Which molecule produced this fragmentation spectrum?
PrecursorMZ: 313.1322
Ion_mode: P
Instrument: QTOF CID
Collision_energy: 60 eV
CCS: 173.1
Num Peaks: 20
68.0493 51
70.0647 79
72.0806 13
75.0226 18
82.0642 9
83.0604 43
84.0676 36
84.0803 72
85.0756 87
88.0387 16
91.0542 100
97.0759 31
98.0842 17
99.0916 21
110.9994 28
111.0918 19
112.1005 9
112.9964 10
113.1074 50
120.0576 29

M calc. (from [M+H]+): 313.1322 - 1.0073 = 312.1249 Da
Of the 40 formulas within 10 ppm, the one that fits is C15H21ClN2O3 (+2.7 ppm, RDBE 6).
Interpreting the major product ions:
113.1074 C6H13N2+, loss of C9H9ClO3
97.0759 C5H9N2+, loss of C10H13ClO3
91.0542 C7H7+, loss of C8H15ClN2O3
85.0756 C4H9N2+, loss of C11H13ClO3
84.0803 C5H10N+, loss of C10H12ClNO3
84.0676 C4H8N2+, loss of C11H14ClO3
83.0604 C4H7N2+, loss of C11H15ClO3
70.0647 C4H8N+, loss of C11H14ClNO3
68.0493 C4H6N+, loss of C11H16ClNO3
Each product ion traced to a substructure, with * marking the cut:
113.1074 *CCN1CCN(*)CC1
97.0759 *CN1CCN(*)CC1
85.0756 *N1CCN(*)CC1
84.0676 *N1CCN(*)CC1
Our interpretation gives ethyl 4-[2-(2-chlorophenoxy)ethyl]piperazine-1-carboxylate (C15H21ClN2O3): CCOC(=O)N1CCN(CCOc2ccccc2Cl)CC1
